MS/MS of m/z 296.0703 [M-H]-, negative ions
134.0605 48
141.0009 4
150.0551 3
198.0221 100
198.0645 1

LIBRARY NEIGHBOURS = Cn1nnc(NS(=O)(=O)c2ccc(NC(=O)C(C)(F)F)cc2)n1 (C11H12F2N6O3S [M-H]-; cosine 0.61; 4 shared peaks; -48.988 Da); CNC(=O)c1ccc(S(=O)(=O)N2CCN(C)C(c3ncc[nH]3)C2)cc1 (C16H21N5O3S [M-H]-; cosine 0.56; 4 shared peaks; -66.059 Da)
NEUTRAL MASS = 297.0783
FORMULA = C12H15N3O4S
PRECURSOR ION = C12H14N3O4S-
GROUPS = amide; lactam; sulfonamide; benzene ring; piperazine
SMILES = c1cc(C(=O)NC)cc(S(=O)(=O)N2CCNC(=O)C2)c1
INSTRUMENT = Orbitrap ID-X
COLLISION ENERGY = NCE 30
